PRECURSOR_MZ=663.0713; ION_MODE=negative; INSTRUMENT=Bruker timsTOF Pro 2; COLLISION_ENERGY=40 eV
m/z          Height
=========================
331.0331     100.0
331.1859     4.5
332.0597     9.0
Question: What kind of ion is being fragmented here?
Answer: [2M-H]-
Question: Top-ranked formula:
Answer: C14H12N4O2S2
Question: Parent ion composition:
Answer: C28H23N8O4S4-
